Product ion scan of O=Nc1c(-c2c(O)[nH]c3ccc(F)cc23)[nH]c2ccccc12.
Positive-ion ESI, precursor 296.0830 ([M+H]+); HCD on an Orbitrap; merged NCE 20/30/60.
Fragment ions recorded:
122.040[5] 150.035[20] 162.035[8] 223.067[10] 231.080[10] 251.086[9] 259.074[75] 260.082[10] 278.073[50] 279.080[40] 296.083[100]
